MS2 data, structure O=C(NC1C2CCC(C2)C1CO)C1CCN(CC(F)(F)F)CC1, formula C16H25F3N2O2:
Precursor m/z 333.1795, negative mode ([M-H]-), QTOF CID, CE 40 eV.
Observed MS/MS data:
- 149.072;11
- 169.078;6
- 189.085;100
- 209.091;16
- 210.075;2
- 245.129;4
- 273.161;3
- 313.173;40
- 333.180;8
CCS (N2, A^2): 178.8
